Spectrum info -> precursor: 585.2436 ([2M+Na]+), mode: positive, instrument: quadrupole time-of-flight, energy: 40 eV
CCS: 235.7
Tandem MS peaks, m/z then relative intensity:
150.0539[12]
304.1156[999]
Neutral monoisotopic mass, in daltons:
281.1263
What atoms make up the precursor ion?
C28H38N2NaO10+
Major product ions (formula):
304.1156 C14H19NNaO5+
Which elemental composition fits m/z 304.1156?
C14H19NNaO5+
Provide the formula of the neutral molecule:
C14H19NO5
What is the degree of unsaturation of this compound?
6
Which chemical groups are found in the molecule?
ester; amide; methoxy; benzene ring
What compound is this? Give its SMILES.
COc1ccc(OC)cc1C(=O)NC(C)(C)C(=O)OC
